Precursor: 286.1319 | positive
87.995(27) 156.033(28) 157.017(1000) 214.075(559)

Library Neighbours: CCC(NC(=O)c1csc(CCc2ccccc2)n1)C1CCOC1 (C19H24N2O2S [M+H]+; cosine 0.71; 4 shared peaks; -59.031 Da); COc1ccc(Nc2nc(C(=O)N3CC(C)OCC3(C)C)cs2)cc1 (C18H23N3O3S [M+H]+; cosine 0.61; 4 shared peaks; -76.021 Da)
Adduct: [M+H]+
Neutral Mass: 285.1244
Formula: C13H20ClN3O2
Precursor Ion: C13H21ClN3O2+
Name: 4-(4-chloro-1,5-dimethyl-1H-pyrazole-3-carbonyl)-2,5,5-trimethylmorpholine
Smiles: Cc1c(Cl)c(C(=O)N2CC(C)OCC2(C)C)nn1C
Instrument: Bruker timsTOF Pro 2
Collision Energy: stepped 20/40/60 eV
Ccs: 162.4
